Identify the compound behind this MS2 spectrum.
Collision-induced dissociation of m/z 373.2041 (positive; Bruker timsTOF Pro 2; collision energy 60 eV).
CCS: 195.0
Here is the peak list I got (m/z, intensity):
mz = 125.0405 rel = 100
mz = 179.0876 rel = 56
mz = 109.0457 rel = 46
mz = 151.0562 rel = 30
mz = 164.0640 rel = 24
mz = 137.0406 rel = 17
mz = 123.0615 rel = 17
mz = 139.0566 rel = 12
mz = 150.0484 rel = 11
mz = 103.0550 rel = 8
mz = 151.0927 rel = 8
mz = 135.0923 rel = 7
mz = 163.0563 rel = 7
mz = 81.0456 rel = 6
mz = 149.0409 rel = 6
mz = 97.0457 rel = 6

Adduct [M+H]+ -> M = 373.2041 - 1.0073 = 372.1968 Da
Mass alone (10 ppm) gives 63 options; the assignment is C20H25FN4O2, error +1.8 ppm, RDBE 10.
Sub-formulas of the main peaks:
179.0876 C11H12FO+, loss of C9H14N4O
151.0562 C9H8FO+, loss of C11H18N4O
139.0566 C8H8FO+, loss of C12H18N4O
137.0406 C8H6FO+, loss of C12H20N4O
125.0405 C7H6FO+, loss of C13H20N4O
123.0615 C8H8F+, loss of C12H18N4O2
109.0457 C7H6F+, loss of C13H20N4O2; fluorobenzyl
Result: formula C20H25FN4O2, SMILES CC1(C)CC(NC(=O)N2CCC(c3cn[nH]c3)CC2)c2ccc(F)cc2O1
